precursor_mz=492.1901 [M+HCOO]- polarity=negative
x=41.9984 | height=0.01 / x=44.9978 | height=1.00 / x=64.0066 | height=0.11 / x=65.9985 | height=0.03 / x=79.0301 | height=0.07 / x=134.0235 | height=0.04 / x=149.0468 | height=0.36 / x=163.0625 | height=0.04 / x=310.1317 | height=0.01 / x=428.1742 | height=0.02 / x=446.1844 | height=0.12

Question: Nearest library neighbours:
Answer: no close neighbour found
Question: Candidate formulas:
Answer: C21H26FN5O5 (+0.2 ppm), C24H25N5O4 (+2.8 ppm), C22H27F2N5OS (+3.3 ppm); 74 CHNOPSFCl formulas within 5 ppm
Question: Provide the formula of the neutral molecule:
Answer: C24H25N5O4
Question: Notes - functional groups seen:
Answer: amide, alcohol, methoxy, benzene ring, pyrazole, pyrimidine
Question: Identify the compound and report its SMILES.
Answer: COc1cccc(C(O)CN(Cc2ccccc2)C(=O)Cn2cnc3c(cnn3C)c2=O)c1
Question: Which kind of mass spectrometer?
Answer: Orbitrap ID-X, MSn scans merged into one pseudo-MS2
Question: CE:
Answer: stepped or merged NCE 15/20/40/60
